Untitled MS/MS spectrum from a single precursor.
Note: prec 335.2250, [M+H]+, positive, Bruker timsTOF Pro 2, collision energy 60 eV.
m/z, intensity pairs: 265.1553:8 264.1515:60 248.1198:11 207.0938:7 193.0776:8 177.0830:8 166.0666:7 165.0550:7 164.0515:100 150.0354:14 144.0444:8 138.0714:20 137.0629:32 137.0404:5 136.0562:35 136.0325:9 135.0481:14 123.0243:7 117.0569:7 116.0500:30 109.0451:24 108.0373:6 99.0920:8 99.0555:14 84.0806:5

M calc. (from [M+H]+): 335.2250 - 1.0073 = 334.2177 Da
Searched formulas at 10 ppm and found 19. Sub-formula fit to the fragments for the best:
C17H34O4S -0.2 ppm, 49%
C18H27FN4O +2.5 ppm, 97%
C21H26N4 +5.9 ppm, 36%
C11H24F2N10 +7.1 ppm, 43%
C13H30N6O2S +7.9 ppm, 47%
In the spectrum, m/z 116.0500 is attributed to C8H6N+ from C18H27FN4O, which C17H34O4S cannot reproduce.
Selected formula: C18H27FN4O (error +2.5 ppm, RDBE 7).
Product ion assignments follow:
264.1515 C14H19FN3O+, loss of C4H9N
164.0515 C9H7FNO+, loss of C9H21N3
137.0629 C8H8FN+, loss of C10H20N3O
136.0562 C8H7FN+, loss of C10H21N3O
116.0500 C8H6N+, loss of C10H22FN3O
The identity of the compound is CCN1CCN(c2ccc(C(=O)N3CCC(N)CC3)cc2F)CC1, formula C18H27FN4O.
